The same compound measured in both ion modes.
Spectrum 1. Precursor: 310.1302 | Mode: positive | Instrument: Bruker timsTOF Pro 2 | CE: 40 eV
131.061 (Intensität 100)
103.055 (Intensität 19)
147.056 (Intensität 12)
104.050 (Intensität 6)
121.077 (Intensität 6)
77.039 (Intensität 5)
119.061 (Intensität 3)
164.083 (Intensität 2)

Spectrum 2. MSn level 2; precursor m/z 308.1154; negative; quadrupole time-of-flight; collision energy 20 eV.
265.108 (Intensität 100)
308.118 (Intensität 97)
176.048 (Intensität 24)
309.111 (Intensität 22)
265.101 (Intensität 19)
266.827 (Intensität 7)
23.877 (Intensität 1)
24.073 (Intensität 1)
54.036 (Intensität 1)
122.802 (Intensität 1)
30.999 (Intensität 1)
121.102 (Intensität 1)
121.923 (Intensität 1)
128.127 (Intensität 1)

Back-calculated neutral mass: 309.1229 from 310.1302 as [M+H]+, 309.1227 from 308.1154 as [M-H]-.
- Determine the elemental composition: C16H15N5O2
- Assign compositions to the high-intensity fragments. from the [M+H]+ precursor, 147.056 C8H7N2O+, 131.061 C8H7N2+, 121.077 C7H9N2+, 104.050 C7H6N+, 77.039 C6H5+
- Which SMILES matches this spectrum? NC(=O)Nc1cccc(NC(=O)Cn2ncc3ccccc32)c1
- Substance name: N-[3-(carbamoylamino)phenyl]-2-(1H-indazol-1-yl)acetamide
